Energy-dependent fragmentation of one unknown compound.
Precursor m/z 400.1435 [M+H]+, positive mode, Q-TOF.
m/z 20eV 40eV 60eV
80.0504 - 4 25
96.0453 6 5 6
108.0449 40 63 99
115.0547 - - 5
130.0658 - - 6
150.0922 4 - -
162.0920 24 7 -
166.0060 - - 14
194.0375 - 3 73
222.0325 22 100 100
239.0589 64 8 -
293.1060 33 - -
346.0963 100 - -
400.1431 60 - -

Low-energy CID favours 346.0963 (C17H17ClN3O3+), whereas high-energy CID favours 222.0325 (C11H9ClNO2+).
{"formula": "C21H22ClN3O3", "smiles": "O=C(NCc1ccc(OCC2CC2)nc1)c1cc(N2CCCC2=O)ccc1Cl"}
